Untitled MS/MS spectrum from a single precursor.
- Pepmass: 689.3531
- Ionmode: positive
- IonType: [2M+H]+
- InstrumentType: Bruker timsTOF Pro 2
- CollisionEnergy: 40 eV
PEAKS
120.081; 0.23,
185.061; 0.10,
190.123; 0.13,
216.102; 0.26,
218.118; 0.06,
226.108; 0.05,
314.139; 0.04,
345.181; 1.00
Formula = C19H24N2O4
Smiles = CN1C(=O)CCC(C(=O)N2CCCC(C(=O)O)C2)C1c1ccccc1
Name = 1-(1-methyl-6-oxo-2-phenylpiperidine-3-carbonyl)piperidine-3-carboxylic acid
